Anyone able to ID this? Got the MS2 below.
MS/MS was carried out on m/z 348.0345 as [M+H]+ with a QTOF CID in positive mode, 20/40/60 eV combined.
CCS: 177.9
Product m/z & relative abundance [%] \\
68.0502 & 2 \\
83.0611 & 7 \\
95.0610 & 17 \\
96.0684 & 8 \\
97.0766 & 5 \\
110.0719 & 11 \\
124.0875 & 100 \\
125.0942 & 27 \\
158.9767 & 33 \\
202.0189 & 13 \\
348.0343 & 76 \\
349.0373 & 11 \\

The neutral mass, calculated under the [M+H]+ assumption, is 348.0345 - 1.0073 = 347.0272 Da.
Searched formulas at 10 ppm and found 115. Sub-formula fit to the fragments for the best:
C11H9Cl2F2N7 +2.2 ppm, 95%
C13H15Cl2N3O2S +2.9 ppm, 95%
C19H10ClN3S -3.4 ppm, 95%
Fragment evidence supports C13H15Cl2N3O2S and C11H9Cl2F2N7 equally; accepted formula C13H15Cl2N3O2S at +2.9 ppm with RDBE 7.
Going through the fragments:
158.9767 C7H5Cl2+, loss of C6H11N3O2S
124.0875 C6H10N3+, loss of C7H6Cl2O2S
110.0719 C5H8N3+, loss of C8H8Cl2O2S
97.0766 C5H9N2+, loss of C8H7Cl2NO2S
96.0684 C5H8N2+, loss of C8H8Cl2NO2S
95.0610 C5H7N2+, loss of C8H9Cl2NO2S
83.0611 C4H7N2+, loss of C9H9Cl2NO2S
The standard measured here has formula C13H15Cl2N3O2S and structure CN(Cc1cnn(C)c1)S(=O)(=O)Cc1c(Cl)cccc1Cl.
